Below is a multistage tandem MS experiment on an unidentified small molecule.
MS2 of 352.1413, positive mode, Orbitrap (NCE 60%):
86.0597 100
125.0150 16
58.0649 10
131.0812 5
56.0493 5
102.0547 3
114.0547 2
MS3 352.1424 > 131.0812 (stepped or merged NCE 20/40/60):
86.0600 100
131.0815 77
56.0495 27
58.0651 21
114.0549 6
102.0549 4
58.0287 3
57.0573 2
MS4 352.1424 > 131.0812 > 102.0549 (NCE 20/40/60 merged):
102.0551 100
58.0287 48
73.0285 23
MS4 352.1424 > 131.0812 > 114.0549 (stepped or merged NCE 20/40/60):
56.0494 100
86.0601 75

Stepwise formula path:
C17H23ClN3O3+ -(C12H12ClNO)-> C5H11N2O2+ -(CH3N)-> C4H8NO2+
C17H23ClN3O3+ -(C12H12ClNO)-> C5H11N2O2+ -(H3N)-> C5H8NO2+
{"adduct": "[M+H]+", "formula": "C17H22ClN3O3", "smiles": "C1CCC1(CNC(=O)N1CCOC(C(N)=O)C1)c1ccc(Cl)cc1"}
